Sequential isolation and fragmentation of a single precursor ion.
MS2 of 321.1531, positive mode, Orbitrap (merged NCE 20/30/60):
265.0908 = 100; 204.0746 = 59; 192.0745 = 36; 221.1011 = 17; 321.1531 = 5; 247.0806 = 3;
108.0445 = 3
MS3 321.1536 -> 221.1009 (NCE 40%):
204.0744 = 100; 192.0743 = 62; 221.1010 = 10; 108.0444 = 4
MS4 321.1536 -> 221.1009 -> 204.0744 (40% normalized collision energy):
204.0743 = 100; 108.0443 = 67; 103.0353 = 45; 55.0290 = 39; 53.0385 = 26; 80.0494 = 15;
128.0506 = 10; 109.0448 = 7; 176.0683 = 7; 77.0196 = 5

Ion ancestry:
C13H20F3N4O2+ -(C5H8O2)-> C8H12F3N4+ -(H3N)-> C8H9F3N3+
Adduct: [M+H]+
Formula: C13H19F3N4O2
Smiles: CC(C)(C)OC(=O)NCc1nnc2n1CC(C(F)(F)F)CC2
